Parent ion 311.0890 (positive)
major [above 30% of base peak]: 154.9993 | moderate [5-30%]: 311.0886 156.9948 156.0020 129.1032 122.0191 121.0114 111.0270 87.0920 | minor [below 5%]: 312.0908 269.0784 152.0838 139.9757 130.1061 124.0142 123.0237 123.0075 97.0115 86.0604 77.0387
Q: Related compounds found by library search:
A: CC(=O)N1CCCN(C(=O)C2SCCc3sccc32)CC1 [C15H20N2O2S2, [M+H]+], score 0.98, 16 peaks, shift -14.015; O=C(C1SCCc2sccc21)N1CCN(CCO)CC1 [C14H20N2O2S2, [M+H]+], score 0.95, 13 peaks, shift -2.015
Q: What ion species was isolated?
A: [M+H]+
Q: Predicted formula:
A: C14H18N2O2S2
Q: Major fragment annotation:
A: 154.9993 C7H7S2+; 122.0191 C7H6S+; 121.0114 C7H5S+
Q: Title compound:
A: 1-(4-{4H,6H,7H-thieno[3,2-c]thiopyran-4-carbonyl}piperazin-1-yl)ethan-1-one
Q: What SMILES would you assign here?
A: CC(=O)N1CCN(C(=O)C2SCCc3sccc32)CC1
Q: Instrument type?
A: Bruker timsTOF Pro 2
Q: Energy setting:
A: stepped 20/40/60 eV
Q: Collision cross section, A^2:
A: 168.9
